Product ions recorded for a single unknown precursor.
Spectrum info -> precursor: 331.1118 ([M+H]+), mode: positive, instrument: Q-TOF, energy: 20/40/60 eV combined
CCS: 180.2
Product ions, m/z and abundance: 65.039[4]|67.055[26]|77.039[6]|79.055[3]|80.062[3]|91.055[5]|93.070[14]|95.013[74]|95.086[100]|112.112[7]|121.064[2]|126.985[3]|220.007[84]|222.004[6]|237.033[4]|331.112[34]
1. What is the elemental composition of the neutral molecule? C17H18N2O3S
2. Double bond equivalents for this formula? 10
3. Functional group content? amide; furan; thiophene
4. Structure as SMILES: O=C(Nc1ccc(C(=O)NC(C2CC2)C2CC2)s1)c1ccco1
5. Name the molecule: N-{5-[(dicyclopropylmethyl)carbamoyl]thiophen-2-yl}furan-2-carboxamide
